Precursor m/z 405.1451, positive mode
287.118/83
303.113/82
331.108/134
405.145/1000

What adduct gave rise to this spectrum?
[M+H]+
Which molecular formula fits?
C23H20N2O5
What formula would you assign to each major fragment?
331.108 C20H15N2O3+; 303.113 C19H15N2O2+; 287.118 C19H15N2O+
Compound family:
Camptothecins
Structure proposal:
CCC(=O)OC1(CC)C(=O)OCc2c1cc1n(c2=O)Cc2cc3ccccc3nc2-1
State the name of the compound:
Camptothecin-20-O-propionate
Which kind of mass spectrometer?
Orbitrap ID-X
Energy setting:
NCE 20%
